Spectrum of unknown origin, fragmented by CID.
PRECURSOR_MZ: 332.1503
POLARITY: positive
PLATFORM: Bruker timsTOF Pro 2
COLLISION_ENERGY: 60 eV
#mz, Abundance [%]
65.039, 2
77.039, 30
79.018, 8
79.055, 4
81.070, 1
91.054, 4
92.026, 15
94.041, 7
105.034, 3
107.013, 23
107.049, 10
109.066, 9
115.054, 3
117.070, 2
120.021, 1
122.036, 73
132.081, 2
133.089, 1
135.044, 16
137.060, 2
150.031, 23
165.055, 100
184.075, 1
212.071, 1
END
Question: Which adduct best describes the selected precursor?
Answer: [M+H]+
Question: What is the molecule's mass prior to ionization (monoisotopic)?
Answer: 331.1420
Question: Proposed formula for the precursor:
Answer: C18H22NO5+
Question: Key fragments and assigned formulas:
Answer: 165.055 C9H9O3+, 150.031 C8H6O3+, 135.044 C8H7O2+, 122.036 C7H6O2+, 77.039 C6H5+
Question: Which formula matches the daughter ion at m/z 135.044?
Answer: C8H7O2+
Question: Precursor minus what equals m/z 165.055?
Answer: C9H13NO2
Question: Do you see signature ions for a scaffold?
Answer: 135.044 = methylenedioxybenzyl or methoxybenzoyl; 91.054 = benzyl/tropylium; 77.039 = phenyl
Question: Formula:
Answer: C18H21NO5
Question: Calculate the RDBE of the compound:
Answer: 9
Question: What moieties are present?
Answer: amide; alcohol; methoxy; benzene ring
Question: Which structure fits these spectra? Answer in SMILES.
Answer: CCOc1ccc(NC(=O)c2ccc(OC)cc2OC)cc1CO
Question: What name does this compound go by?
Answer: N-[4-ethoxy-3-(hydroxymethyl)phenyl]-2,4-dimethoxybenzamide
